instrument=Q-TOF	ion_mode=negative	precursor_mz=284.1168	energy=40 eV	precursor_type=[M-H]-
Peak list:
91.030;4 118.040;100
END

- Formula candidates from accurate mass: C12H20N3O3P (-0.5 ppm), C14H15N5O2 (+5.3 ppm), C12H25Cl2NO2 (-7.6 ppm), C13H19NO6 (+10.0 ppm); 23 CHNOPSFCl formulas within 10 ppm
- Proposed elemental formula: C14H15N5O2
- What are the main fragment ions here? 118.040 C6H4N3-, 91.030 C5H3N2-
- Sum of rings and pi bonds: 10
- SMILES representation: Cc1noc(C2OCCC2CNc2cnccc2C#N)n1
